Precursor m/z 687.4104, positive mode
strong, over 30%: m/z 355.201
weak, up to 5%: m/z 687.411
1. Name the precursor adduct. [2M+Na]+
2. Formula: C19H28N2O3
3. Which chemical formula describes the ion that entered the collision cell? C38H56N4NaO6+
4. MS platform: Bruker timsTOF Pro 2
5. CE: stepped 20/40/60 eV
6. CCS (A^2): 261.8
